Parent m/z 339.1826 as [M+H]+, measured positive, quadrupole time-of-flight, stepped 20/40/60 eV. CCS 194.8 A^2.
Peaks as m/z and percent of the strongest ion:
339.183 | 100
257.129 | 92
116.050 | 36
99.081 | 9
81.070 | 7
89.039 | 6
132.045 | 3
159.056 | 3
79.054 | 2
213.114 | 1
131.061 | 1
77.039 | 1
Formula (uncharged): C19H22N4O2. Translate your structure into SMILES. Cc1nccn1Cc1cccc(-c2noc(C3CC(C)CCO3)n2)c1.
